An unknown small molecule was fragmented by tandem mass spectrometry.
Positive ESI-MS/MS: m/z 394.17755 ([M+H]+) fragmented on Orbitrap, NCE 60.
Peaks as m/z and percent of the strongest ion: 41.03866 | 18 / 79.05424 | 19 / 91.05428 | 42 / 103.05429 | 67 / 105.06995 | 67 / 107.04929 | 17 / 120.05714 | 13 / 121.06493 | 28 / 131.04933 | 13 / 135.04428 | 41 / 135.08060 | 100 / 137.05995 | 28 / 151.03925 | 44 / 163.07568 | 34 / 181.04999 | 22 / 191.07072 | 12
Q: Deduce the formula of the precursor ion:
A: C22H24N3O4+
Q: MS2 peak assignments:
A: 135.08060 C9H11O+; 105.06995 C8H9+; 103.05429 C8H7+
Q: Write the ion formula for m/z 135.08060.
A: C9H11O+
Q: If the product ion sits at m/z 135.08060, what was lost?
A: C13H13N3O3
Q: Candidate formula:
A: C22H23N3O4
Q: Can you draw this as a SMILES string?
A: C=CCOc1cc(OC)ccc1C(=O)NC(C)c1nc(Cc2ccccc2)no1
